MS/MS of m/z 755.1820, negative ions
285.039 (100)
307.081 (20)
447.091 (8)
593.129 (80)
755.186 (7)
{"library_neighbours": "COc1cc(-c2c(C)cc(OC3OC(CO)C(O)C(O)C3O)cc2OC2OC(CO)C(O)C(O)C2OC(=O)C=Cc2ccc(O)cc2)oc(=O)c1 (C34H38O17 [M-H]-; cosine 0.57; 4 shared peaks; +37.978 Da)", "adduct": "[M-H]-", "formula": "C36H36O18", "fragments": "593.129 C30H25O13-; 307.081 C15H15O7-; 285.039 C15H9O6-", "neutral_losses": "C6H10O5 (an anhydrohexose) to 593.129", "class": "Flavonoid glycosides", "np_class": "Shikimates and Phenylpropanoids / Flavonoids / Flavonols", "groups": "ester; phenol; alcohol; glycoside; benzene ring", "smiles": "O=C(C=Cc1ccc(O)cc1)OC1C(Oc2c(-c3ccc(O)cc3)oc3cc(OC4OC(CO)C(O)C(O)C4O)cc(O)c3c2=O)OC(CO)C(O)C1O", "reported_from": "Ononis vaginalis, Allium victorialis", "instrument": "Orbitrap ID-X", "collision_energy": "15% (normalized)"}
